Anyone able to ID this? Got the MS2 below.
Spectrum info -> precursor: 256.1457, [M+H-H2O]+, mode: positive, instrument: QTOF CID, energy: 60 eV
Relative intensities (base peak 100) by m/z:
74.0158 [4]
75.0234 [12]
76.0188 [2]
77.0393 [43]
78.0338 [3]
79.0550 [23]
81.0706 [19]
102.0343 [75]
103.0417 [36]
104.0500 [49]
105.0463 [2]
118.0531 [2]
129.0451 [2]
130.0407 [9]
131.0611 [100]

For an [M+H-H2O]+ ion, the uncharged species has mass 256.1457 + 17.0033 = 273.1490 Da.
Of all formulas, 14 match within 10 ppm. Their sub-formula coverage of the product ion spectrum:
C12H20FN3O3 +0.4 ppm, 51%
C15H19N3O2 +4.6 ppm, 100%
C12H23N3O2S -7.7 ppm, 51%
Result: C15H19N3O2 explains the most MS/MS signal at +4.6 ppm, RDBE 8.
Peak-by-peak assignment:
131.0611 C8H7N2+, loss of C7H11NO
104.0500 C7H6N+, loss of C8H12N2O
103.0417 C7H5N+, loss of C8H13N2O
102.0343 C7H4N+, loss of C8H14N2O
81.0706 C6H9+, loss of C9H9N3O
79.0550 C6H7+, loss of C9H11N3O
77.0393 C6H5+, loss of C9H13N3O; phenyl
75.0234 C6H3+, loss of C9H15N3O
74.0158 C6H2+, loss of C9H16N3O
Formula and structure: C15H19N3O2; N#Cc1ccc(NCC(=O)NCC2(O)CCCC2)cc1
